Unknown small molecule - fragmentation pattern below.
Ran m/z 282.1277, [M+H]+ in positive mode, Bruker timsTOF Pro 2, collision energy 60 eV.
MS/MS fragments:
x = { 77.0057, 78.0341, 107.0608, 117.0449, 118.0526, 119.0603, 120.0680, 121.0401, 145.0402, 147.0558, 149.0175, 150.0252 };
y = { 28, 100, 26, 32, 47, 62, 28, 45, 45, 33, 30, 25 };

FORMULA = C13H19N3O2S
SMILES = c1cc(N2CCS(=O)CC2)ncc1C(=O)NCCC
